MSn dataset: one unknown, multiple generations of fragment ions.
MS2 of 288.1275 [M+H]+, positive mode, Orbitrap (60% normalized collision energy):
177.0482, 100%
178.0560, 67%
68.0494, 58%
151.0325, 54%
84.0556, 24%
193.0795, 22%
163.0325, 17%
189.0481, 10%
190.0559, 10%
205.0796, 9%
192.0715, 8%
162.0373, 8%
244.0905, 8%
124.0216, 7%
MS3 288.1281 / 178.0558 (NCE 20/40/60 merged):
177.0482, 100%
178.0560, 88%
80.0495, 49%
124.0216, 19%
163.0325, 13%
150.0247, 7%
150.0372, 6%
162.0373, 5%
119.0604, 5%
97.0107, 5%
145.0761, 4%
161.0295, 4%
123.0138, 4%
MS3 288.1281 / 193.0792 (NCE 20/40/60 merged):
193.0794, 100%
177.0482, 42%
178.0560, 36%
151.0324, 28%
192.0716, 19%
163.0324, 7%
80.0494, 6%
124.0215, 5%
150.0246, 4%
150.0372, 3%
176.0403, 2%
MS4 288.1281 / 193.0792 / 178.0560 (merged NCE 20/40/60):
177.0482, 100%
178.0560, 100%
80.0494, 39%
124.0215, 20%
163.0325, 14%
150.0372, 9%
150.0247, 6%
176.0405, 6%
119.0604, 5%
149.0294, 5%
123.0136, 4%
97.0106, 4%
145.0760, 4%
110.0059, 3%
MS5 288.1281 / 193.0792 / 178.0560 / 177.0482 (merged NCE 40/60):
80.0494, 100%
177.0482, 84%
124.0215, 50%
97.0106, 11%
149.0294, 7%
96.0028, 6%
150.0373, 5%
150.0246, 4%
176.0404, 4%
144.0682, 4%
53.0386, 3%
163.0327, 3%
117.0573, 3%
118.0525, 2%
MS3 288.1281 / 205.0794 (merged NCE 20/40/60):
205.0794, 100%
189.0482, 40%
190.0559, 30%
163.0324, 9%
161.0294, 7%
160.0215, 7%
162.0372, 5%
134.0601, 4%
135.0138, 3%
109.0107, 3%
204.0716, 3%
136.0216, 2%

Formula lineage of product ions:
C14H18N5S+, minus C5H8N3 gives C9H10N2S+
C14H18N5S+, minus C4H5N3 gives C10H13N2S+, minus CH3 gives C9H10N2S+, minus H gives C9H9N2S+
C14H18N5S+, minus C3H5N3 gives C11H13N2S+
1. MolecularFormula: C14H17N5S
2. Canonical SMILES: CC(C)c1nc2ccc(NCc3cnnn3C)cc2s1
